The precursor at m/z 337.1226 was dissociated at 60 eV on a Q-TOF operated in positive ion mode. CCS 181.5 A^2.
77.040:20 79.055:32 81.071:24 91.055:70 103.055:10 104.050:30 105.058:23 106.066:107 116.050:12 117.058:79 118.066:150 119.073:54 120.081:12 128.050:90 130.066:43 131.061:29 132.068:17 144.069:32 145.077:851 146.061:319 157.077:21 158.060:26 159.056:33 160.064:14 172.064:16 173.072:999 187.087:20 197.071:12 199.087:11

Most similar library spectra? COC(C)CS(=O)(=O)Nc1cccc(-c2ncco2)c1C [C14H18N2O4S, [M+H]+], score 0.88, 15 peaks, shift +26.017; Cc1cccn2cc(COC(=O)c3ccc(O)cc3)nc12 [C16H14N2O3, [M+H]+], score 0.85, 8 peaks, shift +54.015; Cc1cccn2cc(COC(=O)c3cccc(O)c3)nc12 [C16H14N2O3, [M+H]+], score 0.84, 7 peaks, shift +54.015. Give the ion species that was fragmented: [M+H]+. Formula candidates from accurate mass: C8H22ClFN6O3S (+2.0 ppm), C16H20N2O4S (+2.8 ppm), C14H17FN6OS (-4.6 ppm), C13H18F2N2O6 (+6.0 ppm), C11H20F4N2O3S (+6.7 ppm); 79 CHNOPSFCl formulas within 10 ppm. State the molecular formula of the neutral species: C16H20N2O4S. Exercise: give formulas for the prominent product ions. 173.072 C10H9N2O+, 146.061 C9H8NO+, 145.077 C9H9N2+. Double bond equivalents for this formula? 8. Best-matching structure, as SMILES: Cc1ccc(NS(=O)(=O)CC2CCCCO2)cc1-c1ncco1. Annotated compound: N-[4-methyl-3-(1,3-oxazol-2-yl)phenyl]-1-(oxan-2-yl)methanesulfonamide.
